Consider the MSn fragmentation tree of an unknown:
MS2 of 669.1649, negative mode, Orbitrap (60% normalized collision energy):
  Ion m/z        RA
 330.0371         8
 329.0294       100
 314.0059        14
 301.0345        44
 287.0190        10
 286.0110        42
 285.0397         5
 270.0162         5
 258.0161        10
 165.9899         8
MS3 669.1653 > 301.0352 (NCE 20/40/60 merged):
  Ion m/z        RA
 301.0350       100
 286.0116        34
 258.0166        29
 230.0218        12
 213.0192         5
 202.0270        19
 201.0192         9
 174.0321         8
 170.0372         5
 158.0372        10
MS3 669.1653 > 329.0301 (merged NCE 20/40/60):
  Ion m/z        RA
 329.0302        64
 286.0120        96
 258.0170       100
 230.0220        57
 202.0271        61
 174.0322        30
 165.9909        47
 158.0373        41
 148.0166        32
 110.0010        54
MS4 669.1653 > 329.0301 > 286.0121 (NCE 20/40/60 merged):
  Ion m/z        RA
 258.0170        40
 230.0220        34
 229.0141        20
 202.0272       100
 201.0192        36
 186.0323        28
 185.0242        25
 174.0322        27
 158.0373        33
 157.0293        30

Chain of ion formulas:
C29H33O18- -(C14H24O11)-> C15H9O7-
C29H33O18- -(C13H24O10)-> C16H9O8- -(C2H3O)-> C14H6O7-
1. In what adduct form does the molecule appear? [M-H]-
2. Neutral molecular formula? C29H34O18
3. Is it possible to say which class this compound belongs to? Phenylpropanoids and polyketides / Flavonoids
4. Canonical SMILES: COc1cc(-c2oc3c(OC)c(O)cc(O)c3c(=O)c2OC2OC(CO)C(O)C(O)C2OC2OC(CO)C(O)C(O)C2O)ccc1O
5. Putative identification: Limocitrin 3-O-sophoroside
6. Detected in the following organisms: Paeonia tenuifolia
